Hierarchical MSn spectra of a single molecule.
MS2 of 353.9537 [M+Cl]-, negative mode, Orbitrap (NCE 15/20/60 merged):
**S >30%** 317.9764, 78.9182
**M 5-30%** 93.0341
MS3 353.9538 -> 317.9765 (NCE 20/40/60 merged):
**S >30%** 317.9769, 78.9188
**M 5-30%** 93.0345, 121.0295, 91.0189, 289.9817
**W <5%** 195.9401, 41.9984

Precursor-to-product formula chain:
C14H10BrClNO3- -(ClH)-> C14H9BrNO3-
Formula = C14H10BrNO3
Name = N-(3-bromophenyl)-1,3-benzodioxole-5-carboxamide
Smiles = O=C(Nc1cccc(Br)c1)c1ccc2c(c1)OCO2
